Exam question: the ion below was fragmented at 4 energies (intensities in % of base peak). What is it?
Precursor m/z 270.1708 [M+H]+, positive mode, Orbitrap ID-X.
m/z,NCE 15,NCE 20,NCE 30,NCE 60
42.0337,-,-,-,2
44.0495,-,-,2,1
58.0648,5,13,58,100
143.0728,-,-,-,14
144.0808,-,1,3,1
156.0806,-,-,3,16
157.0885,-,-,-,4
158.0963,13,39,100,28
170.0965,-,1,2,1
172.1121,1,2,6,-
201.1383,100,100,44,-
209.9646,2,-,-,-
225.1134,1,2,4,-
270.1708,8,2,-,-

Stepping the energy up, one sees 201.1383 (C13H17N2+) lose its lead to 58.0648 (C3H8N+).
Question: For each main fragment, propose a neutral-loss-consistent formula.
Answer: 201.1383 C13H17N2+; 158.0963 C11H12N+; 156.0806 C11H10N+; 143.0728 C10H9N+; 58.0648 C3H8N+
Question: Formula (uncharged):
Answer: C15H19N5
Question: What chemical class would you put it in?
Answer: Organoheterocyclic compounds > Indoles and derivatives > Tryptamines and derivatives
Question: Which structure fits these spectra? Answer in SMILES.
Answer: CN(C)CCc1c[nH]c2ccc(Cn3cncn3)cc12
Question: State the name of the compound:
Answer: rizatriptan
